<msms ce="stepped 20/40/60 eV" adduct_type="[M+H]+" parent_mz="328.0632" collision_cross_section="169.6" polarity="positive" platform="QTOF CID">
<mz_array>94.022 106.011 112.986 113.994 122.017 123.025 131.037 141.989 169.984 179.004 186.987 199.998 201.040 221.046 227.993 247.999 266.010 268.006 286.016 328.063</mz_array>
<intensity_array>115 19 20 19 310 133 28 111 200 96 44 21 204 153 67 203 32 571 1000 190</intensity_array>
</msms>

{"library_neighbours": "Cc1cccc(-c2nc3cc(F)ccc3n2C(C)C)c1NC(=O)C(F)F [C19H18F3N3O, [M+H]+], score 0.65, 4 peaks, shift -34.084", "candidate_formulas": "C11H12F3NO7 (-2.0 ppm), C12H13F4NO3S (+2.1 ppm), C9H18Cl2F3N3S (+2.6 ppm), C12H10F5NO4 (+8.9 ppm); 81 CHNOPSFCl formulas within 10 ppm", "formula": "C12H13F4NO3S", "precursor_ion": "C12H14F4NO3S+", "fragments": "286.016 C9H8F4NO3S+; 268.006 C9H6F4NO2S+; 266.010 C9H7F3NO3S+; 186.987 C7H4FO3S+", "rdbe": "5", "smiles": "CC(C)S(=O)(=O)c1ccc(F)c(C(=O)NCC(F)(F)F)c1"}
